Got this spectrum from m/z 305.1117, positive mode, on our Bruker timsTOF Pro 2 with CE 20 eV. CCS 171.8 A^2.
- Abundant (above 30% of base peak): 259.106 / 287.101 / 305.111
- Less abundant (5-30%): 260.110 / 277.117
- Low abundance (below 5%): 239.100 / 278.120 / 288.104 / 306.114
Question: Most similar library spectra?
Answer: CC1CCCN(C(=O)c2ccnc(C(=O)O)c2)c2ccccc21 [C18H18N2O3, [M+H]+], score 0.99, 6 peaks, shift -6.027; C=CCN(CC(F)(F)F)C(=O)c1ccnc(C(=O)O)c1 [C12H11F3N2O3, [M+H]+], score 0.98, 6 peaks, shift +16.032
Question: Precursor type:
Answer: [M+H]+
Question: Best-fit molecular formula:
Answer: C13H15F3N2O3
Question: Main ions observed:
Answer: 287.101 C13H14F3N2O2+, 277.117 C12H16F3N2O2+, 259.106 C12H14F3N2O+
Question: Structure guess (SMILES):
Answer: CCC(C)C(NC(=O)c1ccnc(C(=O)O)c1)C(F)(F)F
